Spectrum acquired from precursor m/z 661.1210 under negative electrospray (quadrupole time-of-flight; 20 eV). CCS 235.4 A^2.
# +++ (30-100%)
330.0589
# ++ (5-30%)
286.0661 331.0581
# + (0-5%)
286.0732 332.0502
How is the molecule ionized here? [2M-H]-. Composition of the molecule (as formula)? C14H18ClNO4S. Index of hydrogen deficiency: 6.
